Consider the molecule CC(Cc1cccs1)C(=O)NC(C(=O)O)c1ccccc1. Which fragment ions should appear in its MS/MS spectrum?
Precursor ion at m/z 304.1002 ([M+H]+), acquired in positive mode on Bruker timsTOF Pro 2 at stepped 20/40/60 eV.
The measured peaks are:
97.0110 <100> C5H5S+; 125.0425 <69> C7H9S+; 106.0656 <38> C7H8N+; 135.0446 <28> C8H7O2+; 152.0713 <28> C8H10NO2+; 79.0542 <15> C6H7+; 107.0498 <8> C7H7O+; 99.0066 <6>; 91.0543 <4> C7H7+; 127.0381 <4> C6H7O3+; 77.0390 <4> C6H5+; 258.0961 <4> C15H16NOS+; 153.0377 <3> C8H9OS+
Collision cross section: 165.7
